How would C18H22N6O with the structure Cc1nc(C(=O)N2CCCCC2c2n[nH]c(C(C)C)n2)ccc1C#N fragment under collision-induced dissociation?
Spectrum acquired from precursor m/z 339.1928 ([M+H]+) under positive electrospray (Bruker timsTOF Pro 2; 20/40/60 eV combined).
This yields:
[
[84.082,0.026] C5H10N+
[90.034,0.040] C6H4N+
[112.088,0.022] C5H10N3+
[117.046,0.284] C7H5N2+
[124.088,0.022] C6H10N3+
[135.056,0.030] C7H7N2O+
[136.088,0.027] C7H10N3+
[145.041,0.077] C8H5N2O+
[150.103,0.039] C8H12N3+
[162.104,0.090] C9H12N3+
[163.111,0.044]
[166.135,0.023] C9H16N3+
[174.067,0.023] C9H8N3O+
[178.135,0.273] C10H16N3+
[228.114,0.046] C13H14N3O+
[270.136,0.038] C14H16N5O+
[321.183,0.027] C18H21N6+
[339.194,1.000] C18H23N6O+
]
CCS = 186.8
